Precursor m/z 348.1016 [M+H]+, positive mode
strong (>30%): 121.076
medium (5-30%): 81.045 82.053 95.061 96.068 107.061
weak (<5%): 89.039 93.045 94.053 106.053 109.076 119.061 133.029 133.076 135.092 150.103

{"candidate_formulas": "C16H23ClFNS2 (-0.4 ppm), C24H13NO2 (-0.9 ppm), C16H17N3O4S (+1.0 ppm), C17H13N7S (-2.9 ppm), C13H27Cl2NOS2 (+9.3 ppm); 85 CHNOPSFCl formulas within 10 ppm", "formula": "C16H17N3O4S", "fragments": "121.076 C7H9N2+; 96.068 C5H8N2+; 95.061 C5H7N2+", "groups": "lactone; sulfonamide; benzene ring; imidazole", "smiles": "O=C1OCc2ccc(S(=O)(=O)NCC3CCc4nccn4C3)cc21", "instrument": "Bruker timsTOF Pro 2", "collision_energy": "60 eV", "ccs": "171.1"}
